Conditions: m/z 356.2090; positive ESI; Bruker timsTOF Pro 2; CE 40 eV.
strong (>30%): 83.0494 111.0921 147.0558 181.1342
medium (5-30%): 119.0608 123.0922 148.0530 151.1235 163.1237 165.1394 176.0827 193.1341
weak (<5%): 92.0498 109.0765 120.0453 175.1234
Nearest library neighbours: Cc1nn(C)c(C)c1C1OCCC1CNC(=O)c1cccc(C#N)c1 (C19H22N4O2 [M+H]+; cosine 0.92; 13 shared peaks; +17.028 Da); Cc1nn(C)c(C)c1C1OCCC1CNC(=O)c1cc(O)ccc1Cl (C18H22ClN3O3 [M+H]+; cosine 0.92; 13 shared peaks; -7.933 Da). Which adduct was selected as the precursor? [M+H]+. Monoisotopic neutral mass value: 355.2008. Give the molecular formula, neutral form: C19H25N5O2. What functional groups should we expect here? amide; pyrazole; pyrimidine. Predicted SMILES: C1(c2ncncc2C(=O)NCC2CCOC2c2c(C)nn(C)c2C)CC1.
